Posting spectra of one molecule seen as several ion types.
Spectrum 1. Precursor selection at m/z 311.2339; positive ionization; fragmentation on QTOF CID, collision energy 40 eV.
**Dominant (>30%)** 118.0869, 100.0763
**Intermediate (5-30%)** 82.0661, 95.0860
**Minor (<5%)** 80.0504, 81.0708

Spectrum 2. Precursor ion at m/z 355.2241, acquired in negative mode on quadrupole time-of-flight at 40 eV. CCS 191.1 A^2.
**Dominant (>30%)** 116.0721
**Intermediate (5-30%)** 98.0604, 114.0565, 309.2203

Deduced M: 310.2266 from 311.2339 as [M+H]+; 310.2259 from 355.2241 as [M+HCOO]-.
Determine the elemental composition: C17H30N2O3
Product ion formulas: from the [M+HCOO]- precursor, 309.2203 C17H29N2O3-, 116.0721 C5H10NO2-, 114.0565 C5H8NO2-, 98.0604 C5H8NO-
Output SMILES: O=C(NC1CCC2(CCCCC2)CC1)N1CC(O)CC1CO
